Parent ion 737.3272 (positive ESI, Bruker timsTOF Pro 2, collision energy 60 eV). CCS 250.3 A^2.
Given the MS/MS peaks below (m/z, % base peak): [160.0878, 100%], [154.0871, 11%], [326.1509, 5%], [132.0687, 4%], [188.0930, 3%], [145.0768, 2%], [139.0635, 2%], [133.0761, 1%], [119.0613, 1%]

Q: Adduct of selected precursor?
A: [2M+H]+
Q: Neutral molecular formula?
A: C18H20N6O3
Q: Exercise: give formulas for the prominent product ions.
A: 188.0930 C9H10N5+; 154.0871 C8H12NO2+; 132.0687 C8H8N2+
Q: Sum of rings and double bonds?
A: 12
Q: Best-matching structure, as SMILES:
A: c1(OC)ccc(OC)cc1NC(=O)CNc1cccc(-n2nnnc2C)c1
